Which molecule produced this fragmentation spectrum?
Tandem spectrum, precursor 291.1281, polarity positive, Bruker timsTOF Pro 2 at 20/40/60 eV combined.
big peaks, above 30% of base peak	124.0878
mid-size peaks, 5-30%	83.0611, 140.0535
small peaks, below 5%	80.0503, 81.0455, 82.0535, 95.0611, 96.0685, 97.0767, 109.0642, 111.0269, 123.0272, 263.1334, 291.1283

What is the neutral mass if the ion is [M+H]+? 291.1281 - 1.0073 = 290.1208 Da.
Formula: C14H18N4OS, +2.4 ppm, RDBE 8 (one of 28 candidates at 10 ppm).
Assigned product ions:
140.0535 C7H10NS+, loss of C7H9N3O
124.0878 C6H10N3+, loss of C8H9NOS
111.0269 C6H7S+, loss of C8H12N4O
97.0767 C5H9N2+, loss of C9H10N2OS
83.0611 C4H7N2+, loss of C10H12N2OS
Interpreted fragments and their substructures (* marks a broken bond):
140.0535 *N1CCc2sccc2C1
124.0878 *C(C)Nc1cnn(C)c1
83.0611 *c1cnn(C)c1
Solution: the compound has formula C14H18N4OS and SMILES CC(Nc1cnn(C)c1)C(=O)N1CCc2sccc2C1.
